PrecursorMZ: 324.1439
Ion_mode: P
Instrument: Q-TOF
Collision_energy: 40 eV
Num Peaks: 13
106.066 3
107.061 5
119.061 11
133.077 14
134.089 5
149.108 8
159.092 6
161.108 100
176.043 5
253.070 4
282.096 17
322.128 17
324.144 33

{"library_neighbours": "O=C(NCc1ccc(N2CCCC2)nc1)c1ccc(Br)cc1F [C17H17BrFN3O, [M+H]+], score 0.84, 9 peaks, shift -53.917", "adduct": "[M+H]+", "neutral_mass": "323.1358", "formula": "C15H16F3N5", "smiles": "FC(F)(F)c1ccnc(NCc2ccc(N3CCCC3)nc2)n1"}
